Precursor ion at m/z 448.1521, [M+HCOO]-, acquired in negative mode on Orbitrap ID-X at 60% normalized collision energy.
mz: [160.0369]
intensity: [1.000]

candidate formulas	C23H27ClFNS (+0.5 ppm), C18H24F3N3O2S (-0.6 ppm), C11H24F3N9S2 (-2.3 ppm), C15H25F4N3O3S (-3.4 ppm); 61 CHNOPSFCl formulas within 5 ppm
formula	C18H24F3N3O2S
smiles	O=C(NCC1(N2CCSCC2)CCOCC1)Nc1cccc(C(F)(F)F)c1
